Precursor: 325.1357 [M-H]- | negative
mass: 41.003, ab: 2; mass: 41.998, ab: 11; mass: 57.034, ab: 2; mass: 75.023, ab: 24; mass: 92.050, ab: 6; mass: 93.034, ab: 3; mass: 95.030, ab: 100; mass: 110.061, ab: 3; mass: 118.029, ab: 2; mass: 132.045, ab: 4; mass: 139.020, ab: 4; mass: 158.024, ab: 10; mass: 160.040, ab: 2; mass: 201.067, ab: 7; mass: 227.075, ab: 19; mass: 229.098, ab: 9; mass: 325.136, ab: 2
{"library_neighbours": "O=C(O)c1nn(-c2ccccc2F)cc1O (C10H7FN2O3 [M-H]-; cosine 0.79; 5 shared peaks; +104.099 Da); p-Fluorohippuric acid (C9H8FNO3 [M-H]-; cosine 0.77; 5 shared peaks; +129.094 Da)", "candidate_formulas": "C12H27N2O4PS (+0.2 ppm), C19H19FN2O2 (-0.2 ppm), C10H22N4O8 (-2.4 ppm), C14H28ClO4P (+4.9 ppm); 22 CHNOPSFCl formulas within 5 ppm", "formula": "C19H19FN2O2", "fragments": "227.075 C14H10FNO-, 158.024 C9H4NO2-, 95.030 C6H4F-, 75.023 C6H3-, 41.998 CNO-", "smiles": "O=C(Nc1ccc(CC(=O)N2CCCC2)cc1)c1cccc(F)c1", "instrument": "Orbitrap ID-X", "collision_energy": "NCE 60%"}
